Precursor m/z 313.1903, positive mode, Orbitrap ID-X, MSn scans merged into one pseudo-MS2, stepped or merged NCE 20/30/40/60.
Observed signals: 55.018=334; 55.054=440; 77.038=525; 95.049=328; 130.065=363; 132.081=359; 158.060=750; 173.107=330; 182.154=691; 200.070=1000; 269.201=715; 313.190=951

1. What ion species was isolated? [M+H]+
2. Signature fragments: 77.038 = phenyl
3. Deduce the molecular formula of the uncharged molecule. C19H24N2O2
4. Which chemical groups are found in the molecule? amide; benzene ring
5. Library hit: N-(CYCLOHEXYLMETHYL)-3-(3-PHENYL-1,2-OXAZOL-4-YL)PROPANAMIDE
6. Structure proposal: O=C(CCc1conc1-c1ccccc1)NCC1CCCCC1
